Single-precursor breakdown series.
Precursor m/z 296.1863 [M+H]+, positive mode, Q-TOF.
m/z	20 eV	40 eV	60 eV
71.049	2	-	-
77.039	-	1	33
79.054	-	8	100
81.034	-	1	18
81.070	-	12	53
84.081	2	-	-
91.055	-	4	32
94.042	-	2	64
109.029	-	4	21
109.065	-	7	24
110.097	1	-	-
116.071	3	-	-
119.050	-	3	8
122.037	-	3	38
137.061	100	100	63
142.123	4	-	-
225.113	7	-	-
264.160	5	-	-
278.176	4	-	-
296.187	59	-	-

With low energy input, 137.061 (C8H9O2+) is the prominent product ion; with high energy input, 79.054 (C6H7+) is.
Assign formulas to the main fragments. 137.061 C8H9O2+; 122.037 C7H6O2+; 109.065 C7H9O+; 109.029 C6H5O2+; 94.042 C6H6O+; 91.055 C7H7+; 81.070 C6H9+; 81.034 C5H5O+. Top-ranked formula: C16H25NO4. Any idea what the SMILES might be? COCC1CN(C(=O)c2ccoc2C(C)C)CC(C)(C)O1.
